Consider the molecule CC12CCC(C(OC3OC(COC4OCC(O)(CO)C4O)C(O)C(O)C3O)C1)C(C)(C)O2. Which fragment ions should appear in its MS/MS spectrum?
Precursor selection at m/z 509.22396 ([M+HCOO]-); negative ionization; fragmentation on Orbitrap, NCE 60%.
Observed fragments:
LARGE (>30%): 59.01344 [C2H3O2-], 71.01344 [C3H3O2-], 73.02911 [C3H5O2-], 85.02911 [C4H5O2-], 89.02402 [C3H5O3-], 101.02402 [C4H5O3-], 113.02408 [C5H5O3-]. MEDIUM (5-30%): 55.01855 [C3H3O-], 57.03418 [C3H5O-], 83.01347 [C4H3O2-], 95.01344 [C5H3O2-], 99.00840 [C4H3O3-], 119.03460 [C4H7O4-], 125.02394 [C6H5O3-], 161.04518 [C6H9O5-]. SMALL (<5%): 97.02907 [C5H5O2-].
